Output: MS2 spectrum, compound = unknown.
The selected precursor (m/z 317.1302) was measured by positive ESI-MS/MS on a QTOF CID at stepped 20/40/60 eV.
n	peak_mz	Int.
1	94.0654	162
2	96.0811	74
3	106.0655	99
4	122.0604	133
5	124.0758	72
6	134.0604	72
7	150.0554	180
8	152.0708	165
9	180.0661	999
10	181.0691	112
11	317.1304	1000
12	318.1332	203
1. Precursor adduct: [M+H]+
2. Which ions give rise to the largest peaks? 180.0661 C9H10NO3+; 152.0708 C8H10NO2+; 150.0554 C8H8NO2+
3. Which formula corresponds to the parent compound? C17H17FN2O3
4. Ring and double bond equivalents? 10
5. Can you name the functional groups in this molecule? amide, benzene ring, aryl fluoride
6. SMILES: O=C(c1coc(C2CCOCC2)n1)N1CCc2ccc(F)cc21
